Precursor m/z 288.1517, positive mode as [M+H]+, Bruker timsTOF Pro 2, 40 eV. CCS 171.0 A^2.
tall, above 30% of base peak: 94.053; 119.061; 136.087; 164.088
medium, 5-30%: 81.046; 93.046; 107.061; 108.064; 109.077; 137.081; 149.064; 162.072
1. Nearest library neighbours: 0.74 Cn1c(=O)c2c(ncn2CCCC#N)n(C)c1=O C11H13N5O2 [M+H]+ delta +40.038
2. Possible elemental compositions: C13H19F2N3O2 (-0.4 ppm), C8H20ClF2N7 (+2.6 ppm), C16H18FN3O (+3.6 ppm), C16H21N3S (-4.2 ppm), C11H18F5N3 (+8.1 ppm); 17 CHNOPSFCl formulas within 10 ppm
3. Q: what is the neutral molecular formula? C16H18FN3O
4. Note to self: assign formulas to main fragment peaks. 164.088 C10H11FN+; 162.072 C10H9FN+; 149.064 C9H8FN+; 136.087 C7H10N3+; 119.061 C7H7N2+
5. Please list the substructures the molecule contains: tertiary amine, benzene ring, morpholine, pyrimidine, aryl fluoride
6. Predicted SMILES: Cc1cc(C2CN(Cc3ncccn3)CCO2)ccc1F
